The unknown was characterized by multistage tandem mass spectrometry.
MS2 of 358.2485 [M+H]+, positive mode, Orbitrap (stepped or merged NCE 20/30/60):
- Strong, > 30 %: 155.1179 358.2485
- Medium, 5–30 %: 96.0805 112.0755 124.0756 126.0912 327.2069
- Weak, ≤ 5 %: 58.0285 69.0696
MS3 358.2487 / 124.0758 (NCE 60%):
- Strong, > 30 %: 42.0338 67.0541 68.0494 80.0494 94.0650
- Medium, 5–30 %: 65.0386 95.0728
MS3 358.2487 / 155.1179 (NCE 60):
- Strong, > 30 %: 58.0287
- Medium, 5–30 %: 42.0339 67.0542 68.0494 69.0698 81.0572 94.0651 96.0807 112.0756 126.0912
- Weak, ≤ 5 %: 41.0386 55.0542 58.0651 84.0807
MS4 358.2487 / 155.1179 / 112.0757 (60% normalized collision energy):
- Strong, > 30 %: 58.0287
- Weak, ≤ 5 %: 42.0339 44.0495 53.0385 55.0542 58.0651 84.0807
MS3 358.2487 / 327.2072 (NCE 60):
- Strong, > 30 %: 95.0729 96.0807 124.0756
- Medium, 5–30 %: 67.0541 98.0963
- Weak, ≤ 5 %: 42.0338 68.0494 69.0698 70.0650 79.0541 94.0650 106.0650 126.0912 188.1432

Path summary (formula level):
C21H32N3O2+, minus C14H22N2O gives C7H10NO+
C21H32N3O2+, minus C13H17NO gives C8H15N2O+, minus C2H5N gives C6H10NO+
C21H32N3O2+, minus CH5N gives C20H27N2O2+
1. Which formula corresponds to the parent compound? C21H31N3O2
2. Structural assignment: CNC(=O)C1CCN(CC(=O)N2CCC(Cc3ccccc3)CC2)CC1
